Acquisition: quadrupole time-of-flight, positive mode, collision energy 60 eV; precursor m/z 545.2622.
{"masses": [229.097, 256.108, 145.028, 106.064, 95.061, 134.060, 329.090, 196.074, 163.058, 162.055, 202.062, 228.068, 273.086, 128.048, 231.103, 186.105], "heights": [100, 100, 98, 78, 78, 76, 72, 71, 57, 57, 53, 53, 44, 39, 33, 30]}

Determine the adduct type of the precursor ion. [2M+H]+
Which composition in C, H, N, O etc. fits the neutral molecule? C14H16N4O2
Identify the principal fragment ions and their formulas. 256.108 C14H14N3O2+; 145.028 C9H5O2+; 134.060 C8H8NO+; 106.064 C7H8N+; 95.061 C5H7N2+
Suggested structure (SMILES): CCc1[nH]ncc1NC(=O)c1cccc(C(N)=O)c1C
